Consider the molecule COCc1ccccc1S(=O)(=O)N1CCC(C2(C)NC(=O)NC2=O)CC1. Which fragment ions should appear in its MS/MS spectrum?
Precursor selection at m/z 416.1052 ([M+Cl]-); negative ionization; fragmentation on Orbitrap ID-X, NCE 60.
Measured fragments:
high [over 30%]:
112.0273,41.9981,44.9977,111.0195
mid [5 to 30%]:
200.0384,185.0269
